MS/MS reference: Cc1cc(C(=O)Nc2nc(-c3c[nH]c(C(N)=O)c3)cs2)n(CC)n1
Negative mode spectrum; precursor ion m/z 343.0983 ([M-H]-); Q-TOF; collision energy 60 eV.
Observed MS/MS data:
s 30-100%: 81.0465 [C4H5N2-], 149.0473, 177.0782, 187.9923 [C8H2N3OS-] | m 5-30%: 89.0148 [C5HN2-], 109.0768 [C6H9N2-], 122.0062, 157.0285, 161.0034 [C7H3N3S-], 162.0132 [C7H4N3S-], 190.0086 [C8H4N3OS-], 215.9870 [C9H2N3O2S-] | w 0-5%: 68.0508 [C4H6N-], 119.9918, 161.0071, 161.9885, 162.9960
CCS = 190.0
